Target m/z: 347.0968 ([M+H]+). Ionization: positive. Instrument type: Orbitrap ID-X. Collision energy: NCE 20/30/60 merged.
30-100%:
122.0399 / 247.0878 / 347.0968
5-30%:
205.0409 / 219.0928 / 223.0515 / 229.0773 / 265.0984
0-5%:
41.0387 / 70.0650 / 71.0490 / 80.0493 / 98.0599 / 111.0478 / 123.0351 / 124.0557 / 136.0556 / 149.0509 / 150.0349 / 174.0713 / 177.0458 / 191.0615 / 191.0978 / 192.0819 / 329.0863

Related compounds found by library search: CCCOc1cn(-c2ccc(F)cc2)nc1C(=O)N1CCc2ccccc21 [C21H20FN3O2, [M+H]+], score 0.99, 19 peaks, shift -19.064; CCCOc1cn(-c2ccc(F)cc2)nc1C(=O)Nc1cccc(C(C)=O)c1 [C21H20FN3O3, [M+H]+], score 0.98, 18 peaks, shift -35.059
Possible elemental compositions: C16H15FN4O2S (-1.3 ppm), C19H20ClO2P (+1.7 ppm), C10H17ClF6N2O2 (+3.6 ppm); 50 CHNOPSFCl formulas within 5 ppm
Which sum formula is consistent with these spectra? C16H15FN4O2S
Which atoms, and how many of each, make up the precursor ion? C16H16FN4O2S+
Which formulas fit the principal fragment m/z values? 247.0878 C13H12FN2O2+, 229.0773 C13H10FN2O+, 219.0928 C12H12FN2O+, 205.0409 C10H6FN2O2+, 177.0458 C9H6FN2O+
Groups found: amide; benzene ring; pyrazole; thiazole; aryl fluoride
Top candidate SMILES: CCCOc1cn(-c2ccc(F)cc2)nc1C(=O)Nc1nccs1
